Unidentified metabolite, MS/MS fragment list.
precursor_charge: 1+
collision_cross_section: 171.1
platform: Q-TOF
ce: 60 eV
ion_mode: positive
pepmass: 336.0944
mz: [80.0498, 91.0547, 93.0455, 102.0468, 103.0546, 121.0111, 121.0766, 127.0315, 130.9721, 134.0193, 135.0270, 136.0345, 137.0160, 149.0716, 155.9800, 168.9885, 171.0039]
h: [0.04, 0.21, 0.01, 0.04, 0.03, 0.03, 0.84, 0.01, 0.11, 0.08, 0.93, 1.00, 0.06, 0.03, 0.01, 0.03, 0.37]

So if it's [M+H]+, the molecule itself is 336.0944 - 1.0073 = 335.0871 Da.
Formula: C16H18ClN3OS, +3.6 ppm, RDBE 9 (one of 82 candidates at 10 ppm).
Product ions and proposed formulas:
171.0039 C8H8ClS+, loss of C8H11N3O
136.0345 C8H8S+, loss of C8H11ClN3O
135.0270 C8H7S+, loss of C8H12ClN3O
134.0193 C8H6S+, loss of C8H13ClN3O
130.9721 C5H4ClS+, loss of C11H15N3O
121.0766 C7H9N2+, loss of C9H10ClNOS
80.0498 C5H6N+, loss of C11H13ClN2OS
Give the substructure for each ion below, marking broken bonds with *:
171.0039 *C1CCCc2sc(Cl)cc21
136.0345 *c1cc2c(s1)CCCC2*
135.0270 *c1cc2c(s1)CCCC2*
134.0193 *c1cc2c(s1)CCCC2*
Conclusion: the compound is Cc1nccc(CCC(=O)NC2CCCc3sc(Cl)cc32)n1, formula C16H18ClN3OS.
Exact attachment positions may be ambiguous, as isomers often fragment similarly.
